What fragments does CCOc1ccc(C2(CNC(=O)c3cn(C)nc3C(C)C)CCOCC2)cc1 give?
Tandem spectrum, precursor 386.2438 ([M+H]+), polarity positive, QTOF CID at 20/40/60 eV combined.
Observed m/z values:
83.0614|20(C4H7N2+) 95.0614|20 107.0499|23(C7H7O+) 109.0407|22(C5H5N2O+) 123.0693|136(C7H9NO+) 133.0765|60(C8H9N2+) 151.0879|1000(C8H11N2O+) 386.2454|449(C22H32N3O3+)
CCS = 200.4
